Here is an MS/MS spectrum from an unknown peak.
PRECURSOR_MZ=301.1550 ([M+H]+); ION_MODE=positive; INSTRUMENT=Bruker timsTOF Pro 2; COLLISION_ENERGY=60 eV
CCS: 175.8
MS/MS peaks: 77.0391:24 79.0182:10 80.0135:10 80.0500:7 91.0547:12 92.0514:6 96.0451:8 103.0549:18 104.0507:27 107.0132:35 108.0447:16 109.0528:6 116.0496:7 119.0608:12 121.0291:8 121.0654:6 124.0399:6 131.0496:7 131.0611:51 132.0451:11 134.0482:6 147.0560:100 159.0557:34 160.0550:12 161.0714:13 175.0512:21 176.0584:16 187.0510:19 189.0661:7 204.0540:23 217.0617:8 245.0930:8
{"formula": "C17H20N2O3", "smiles": "CC(C)Cn1nc(-c2ccc3c(c2)OCCCO3)ccc1=O"}
